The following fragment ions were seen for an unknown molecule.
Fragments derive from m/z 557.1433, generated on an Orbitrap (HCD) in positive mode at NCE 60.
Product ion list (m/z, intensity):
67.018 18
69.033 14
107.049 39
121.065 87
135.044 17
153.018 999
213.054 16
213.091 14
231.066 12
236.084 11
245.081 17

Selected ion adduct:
[M+H]+
Which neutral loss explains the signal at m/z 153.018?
C24H20O6
From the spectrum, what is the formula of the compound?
C31H24O10
Rings/DBs:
20
Biosynthetic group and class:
Shikimates and Phenylpropanoids / Flavonoids
Inferred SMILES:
COc1ccc(C2Oc3cc(O)cc(O)c3C(=O)C2C2C(=O)c3c(O)cc(O)cc3OC2c2ccc(O)cc2)cc1
Which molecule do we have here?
Sikokianin C
